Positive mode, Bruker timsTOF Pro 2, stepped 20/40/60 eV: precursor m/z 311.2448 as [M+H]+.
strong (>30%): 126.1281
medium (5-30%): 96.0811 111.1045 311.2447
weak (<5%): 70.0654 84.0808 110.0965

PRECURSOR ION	C16H31N4O2+
DIAGNOSTIC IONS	70.0654 = pyrrolinium (proline/pyrrolidine immonium)
FORMULA	C16H30N4O2
GROUPS	amide; tertiary amine; urea; piperazine; pyrrolidine
SMILES	CCNC(=O)N1CCN(C(=O)C(C(C)C)N2CCCC2)CC1
NAME	N-ethyl-4-[3-methyl-2-(pyrrolidin-1-yl)butanoyl]piperazine-1-carboxamide
